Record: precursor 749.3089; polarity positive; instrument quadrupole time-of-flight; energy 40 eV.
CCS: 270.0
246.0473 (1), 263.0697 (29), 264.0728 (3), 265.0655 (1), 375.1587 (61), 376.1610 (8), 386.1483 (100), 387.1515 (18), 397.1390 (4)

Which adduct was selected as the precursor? [2M+Na]+
Neutral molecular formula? C21H21N3O3
List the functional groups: amide; benzene ring; pyrazole
State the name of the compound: 2-[(2,2-dimethyl-2,3-dihydro-1-benzofuran-7-yl)oxy]-N-[4-(1H-pyrazol-1-yl)phenyl]acetamide
What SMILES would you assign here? CC1(C)Cc2cccc(OCC(=O)Nc3ccc(-n4cccn4)cc3)c2O1
